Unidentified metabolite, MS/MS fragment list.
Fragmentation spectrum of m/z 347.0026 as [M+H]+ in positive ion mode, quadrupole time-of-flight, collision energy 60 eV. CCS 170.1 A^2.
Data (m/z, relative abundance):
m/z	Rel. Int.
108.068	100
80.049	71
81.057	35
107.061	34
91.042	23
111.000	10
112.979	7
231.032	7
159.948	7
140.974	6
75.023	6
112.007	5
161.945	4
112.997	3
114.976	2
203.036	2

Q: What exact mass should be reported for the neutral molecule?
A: 345.9946
Q: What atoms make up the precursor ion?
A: C13H13Cl2N2O3S+
Q: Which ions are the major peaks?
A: 108.068 C6H8N2+, 107.061 C6H7N2+, 80.049 C5H6N+
Q: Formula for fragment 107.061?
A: C6H7N2+
Q: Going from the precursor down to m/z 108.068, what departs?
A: C7H5Cl2O3S
Q: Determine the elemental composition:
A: C13H12Cl2N2O3S
Q: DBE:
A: 8
Q: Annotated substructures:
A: methoxy; aniline nitrogen; sulfonamide; benzene ring; pyridine; aryl chloride
Q: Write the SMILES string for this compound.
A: COc1c(S(=O)(=O)Nc2ncccc2C)ccc(Cl)c1Cl
